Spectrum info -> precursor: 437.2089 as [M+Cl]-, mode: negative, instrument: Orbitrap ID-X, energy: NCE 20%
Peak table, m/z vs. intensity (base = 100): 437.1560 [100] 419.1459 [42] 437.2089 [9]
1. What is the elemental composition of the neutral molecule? C24H34O5
